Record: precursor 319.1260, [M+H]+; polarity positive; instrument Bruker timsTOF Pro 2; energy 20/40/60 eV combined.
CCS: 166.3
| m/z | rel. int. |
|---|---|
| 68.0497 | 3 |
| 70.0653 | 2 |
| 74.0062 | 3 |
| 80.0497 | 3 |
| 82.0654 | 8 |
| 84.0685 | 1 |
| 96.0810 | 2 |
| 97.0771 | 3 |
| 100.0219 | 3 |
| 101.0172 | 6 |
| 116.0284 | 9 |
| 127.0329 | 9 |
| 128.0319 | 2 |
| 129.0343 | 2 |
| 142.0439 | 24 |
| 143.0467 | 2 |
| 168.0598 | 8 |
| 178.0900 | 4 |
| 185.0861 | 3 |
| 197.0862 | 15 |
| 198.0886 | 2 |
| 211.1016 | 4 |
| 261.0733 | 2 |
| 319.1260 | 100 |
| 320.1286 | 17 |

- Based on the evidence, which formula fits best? C12H22N4O2S2
- Which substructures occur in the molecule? tertiary amine; aniline nitrogen; piperazine
- Which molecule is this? 1-(3-methyl-1,2,4-thiadiazol-5-yl)-4-[2-(propane-1-sulfonyl)ethyl]piperazine
- SMILES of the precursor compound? CCCS(=O)(=O)CCN1CCN(c2nc(C)ns2)CC1
